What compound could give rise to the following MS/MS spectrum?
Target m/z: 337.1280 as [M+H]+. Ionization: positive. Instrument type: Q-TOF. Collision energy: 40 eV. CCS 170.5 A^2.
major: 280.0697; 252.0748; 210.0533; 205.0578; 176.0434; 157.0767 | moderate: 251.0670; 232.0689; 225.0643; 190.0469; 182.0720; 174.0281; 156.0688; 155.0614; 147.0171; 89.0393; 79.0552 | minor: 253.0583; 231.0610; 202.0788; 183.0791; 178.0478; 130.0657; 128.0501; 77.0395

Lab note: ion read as [M+H]+, so M = 337.1280 - 1.0073 = 336.1207 Da.
68 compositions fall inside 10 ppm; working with C16H15F3N4O (+2.8 ppm; RDBE 10).
Sub-formulas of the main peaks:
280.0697 C13H9F3N3O+, loss of C3H7N
252.0748 C12H9F3N3+, loss of C4H7NO
176.0434 C6H5F3N3+, loss of C10H11NO
174.0281 C6H3F3N3+, loss of C10H13NO
156.0688 C10H8N2+, loss of C6H8F3N2O
147.0171 C5H2F3N2+, loss of C11H14N2O
Best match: O=C(NC1CC1)c1cccc(CNc2nccc(C(F)(F)F)n2)c1 [C16H15F3N4O]
Some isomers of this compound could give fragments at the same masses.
